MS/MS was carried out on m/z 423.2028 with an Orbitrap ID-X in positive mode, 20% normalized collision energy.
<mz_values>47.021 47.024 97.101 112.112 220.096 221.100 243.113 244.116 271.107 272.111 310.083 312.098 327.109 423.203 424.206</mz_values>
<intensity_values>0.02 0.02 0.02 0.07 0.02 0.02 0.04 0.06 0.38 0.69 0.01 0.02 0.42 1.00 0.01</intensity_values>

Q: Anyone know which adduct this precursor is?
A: [M+H]+
Q: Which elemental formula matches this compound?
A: C23H26N4O4
Q: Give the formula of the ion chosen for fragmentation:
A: C23H27N4O4+
Q: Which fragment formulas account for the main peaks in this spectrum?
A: 327.109 C16H15N4O4+, 112.112 C7H14N+
Q: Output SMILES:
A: COc1ccc(-n2c(=O)n(C)c(=O)c3cc(C(=O)NC4CCCCCC4)cnc32)cc1
Q: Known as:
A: N-CYCLOHEPTYL-1-(4-METHOXYPHENYL)-3-METHYL-2,4-DIOXO-1H,2H,3H,4H-PYRIDO[2,3-D]PYRIMIDINE-6-CARBOXAMIDE
